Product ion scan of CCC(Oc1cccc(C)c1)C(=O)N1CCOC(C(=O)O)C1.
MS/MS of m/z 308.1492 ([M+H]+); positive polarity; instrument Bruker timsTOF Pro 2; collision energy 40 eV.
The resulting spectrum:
86.061 65
91.055 55
93.070 9
107.050 7
109.065 12
112.040 4
121.065 100
130.050 25
132.066 19
140.071 17
149.097 37
186.077 10
CCS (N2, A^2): 171.0
